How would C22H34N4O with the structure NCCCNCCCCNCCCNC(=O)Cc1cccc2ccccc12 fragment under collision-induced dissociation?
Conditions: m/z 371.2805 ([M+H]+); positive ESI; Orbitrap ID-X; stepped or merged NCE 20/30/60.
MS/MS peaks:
58.0650(169)[C3H8N+]  72.0805(68)[C4H10N+]  84.0805(510)[C5H10N+]  112.1119(840)[C7H14N+]  129.1383(1000)[C7H17N2+]  141.0698(627)[C11H9+]  153.0695(28)[C12H9+]  170.0965(41)[C12H12N+]  226.1229(512)[C15H16NO+]  297.1965(422)[C19H25N2O+]  297.2347(20)  371.2812(262)[C22H35N4O+]
